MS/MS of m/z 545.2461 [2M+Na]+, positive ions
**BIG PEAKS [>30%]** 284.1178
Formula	C14H16FN3O
Instrument	Bruker timsTOF Pro 2
Collision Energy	20/40/60 eV combined
Ccs	228.9
